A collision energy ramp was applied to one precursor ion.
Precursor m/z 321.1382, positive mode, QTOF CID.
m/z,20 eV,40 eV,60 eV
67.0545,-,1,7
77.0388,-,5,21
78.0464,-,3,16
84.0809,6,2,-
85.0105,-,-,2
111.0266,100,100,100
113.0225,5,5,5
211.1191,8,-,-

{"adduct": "[M+H]+", "fragments": "111.0266 C6H7S+, 78.0464 C6H6+, 77.0388 C6H5+", "formula": "C15H20N4O2S", "smiles": "COC(=O)c1cn(C2CCN(Cc3ccc(C)s3)CC2)nn1"}
